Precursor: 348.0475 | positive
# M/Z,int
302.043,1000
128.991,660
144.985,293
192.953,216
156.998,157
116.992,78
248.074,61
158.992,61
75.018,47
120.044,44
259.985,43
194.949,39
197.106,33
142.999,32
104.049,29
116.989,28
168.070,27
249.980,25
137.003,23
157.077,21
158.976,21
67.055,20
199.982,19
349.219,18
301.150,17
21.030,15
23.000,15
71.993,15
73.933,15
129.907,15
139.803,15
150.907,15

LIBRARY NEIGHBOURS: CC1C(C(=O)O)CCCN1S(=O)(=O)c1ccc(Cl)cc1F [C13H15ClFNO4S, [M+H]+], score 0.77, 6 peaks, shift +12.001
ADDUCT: [M+H]+
FORMULA: C14H15ClFNO4S
NAME: 2-(2-chloro-4-fluorobenzenesulfonyl)-octahydrocyclopenta[c]pyrrole-1-carboxylic acid
SMILES: O=C(O)C1C2CCCC2CN1S(=O)(=O)c1ccc(F)cc1Cl
INSTRUMENT: Bruker timsTOF Pro 2
COLLISION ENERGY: stepped 20/40/60 eV
CCS: 177.2
